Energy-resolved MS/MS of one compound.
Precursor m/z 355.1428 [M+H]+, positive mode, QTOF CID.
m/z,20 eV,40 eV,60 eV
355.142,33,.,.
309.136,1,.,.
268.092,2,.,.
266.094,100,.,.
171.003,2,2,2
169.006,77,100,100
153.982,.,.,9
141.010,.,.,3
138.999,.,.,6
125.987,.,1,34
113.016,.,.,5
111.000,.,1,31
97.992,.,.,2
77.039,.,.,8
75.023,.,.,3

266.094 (C14H17ClNO2+) dominates at low energy and 169.006 (C8H6ClO2+) at high energy.
Label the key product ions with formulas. 266.094 C14H17ClNO2+; 169.006 C8H6ClO2+; 125.987 C6H3ClO+; 111.000 C6H4Cl+
Formula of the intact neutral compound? C17H23ClN2O4
SMILES: COc1cc(Cl)ccc1C(=O)N1CCCC(N(C)CC(=O)O)CC1
